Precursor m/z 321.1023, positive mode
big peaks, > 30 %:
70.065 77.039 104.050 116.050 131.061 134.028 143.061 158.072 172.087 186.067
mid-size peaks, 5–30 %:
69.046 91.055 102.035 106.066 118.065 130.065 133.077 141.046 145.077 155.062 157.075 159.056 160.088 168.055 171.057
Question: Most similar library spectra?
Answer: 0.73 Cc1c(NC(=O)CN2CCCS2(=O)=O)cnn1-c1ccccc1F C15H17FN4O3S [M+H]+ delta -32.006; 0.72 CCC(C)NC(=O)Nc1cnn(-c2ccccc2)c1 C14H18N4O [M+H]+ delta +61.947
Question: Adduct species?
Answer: [M+H]+
Question: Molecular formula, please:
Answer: C14H16N4O3S
Question: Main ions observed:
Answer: 186.067 C10H8N3O+, 172.087 C10H10N3+, 168.055 C10H6N3+, 158.072 C9H8N3+, 143.061 C9H7N2+, 134.028 C4H8NO2S+, 77.039 C6H5+, 70.065 C4H8N+
Question: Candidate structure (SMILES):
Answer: O=C(CN1CCCS1(=O)=O)Nc1cnn(-c2ccccc2)c1
Question: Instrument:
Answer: Bruker timsTOF Pro 2
Question: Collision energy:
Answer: 60 eV
Question: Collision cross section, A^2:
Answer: 177.6
